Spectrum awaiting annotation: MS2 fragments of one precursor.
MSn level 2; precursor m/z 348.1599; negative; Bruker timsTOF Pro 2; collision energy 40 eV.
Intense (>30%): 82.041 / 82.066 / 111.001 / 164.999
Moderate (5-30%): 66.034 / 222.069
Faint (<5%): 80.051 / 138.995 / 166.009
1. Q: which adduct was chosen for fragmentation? [M-H]-
2. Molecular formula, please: C17H24ClN5O
3. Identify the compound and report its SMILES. CC(C)CC(NC(=O)N(C)Cc1ncnn1C)c1ccc(Cl)cc1
